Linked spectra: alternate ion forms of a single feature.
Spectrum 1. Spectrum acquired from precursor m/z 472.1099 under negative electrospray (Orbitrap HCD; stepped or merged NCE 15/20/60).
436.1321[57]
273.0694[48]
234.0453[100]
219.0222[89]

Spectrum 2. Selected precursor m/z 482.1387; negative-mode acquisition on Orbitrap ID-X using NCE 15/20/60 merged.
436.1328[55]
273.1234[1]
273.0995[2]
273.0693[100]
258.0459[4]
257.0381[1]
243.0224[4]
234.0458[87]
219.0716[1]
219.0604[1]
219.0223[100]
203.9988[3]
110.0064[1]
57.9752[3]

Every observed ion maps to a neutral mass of 437.1405 from 472.1099 as [M+Cl]-; 437.1405 from 482.1387 as [M+HCOO]-.
- Neutral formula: C23H23N3O4S
- Determine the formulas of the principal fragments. from the [M+HCOO]- precursor, 436.1328 C23H22N3O4S-, 273.0693 C14H13N2O2S-, 243.0224 C12H7N2O2S-
- Identity: 2-[6-(3,4-DIMETHOXYPHENYL)IMIDAZO[2,1-B][1,3]THIAZOL-3-YL]-N-(2-ETHOXYPHENYL)ACETAMIDE
- Structure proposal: CCOc1ccccc1NC(=O)Cc1csc2nc(-c3ccc(OC)c(OC)c3)cn12
